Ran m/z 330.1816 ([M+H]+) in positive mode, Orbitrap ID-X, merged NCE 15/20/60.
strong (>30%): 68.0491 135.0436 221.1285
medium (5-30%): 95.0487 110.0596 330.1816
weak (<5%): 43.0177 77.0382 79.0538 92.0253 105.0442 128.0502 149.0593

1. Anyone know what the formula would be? C18H23N3O3
2. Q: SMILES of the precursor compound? COc1ccccc1C(=O)N1CCN(Cc2c(C)noc2C)CC1
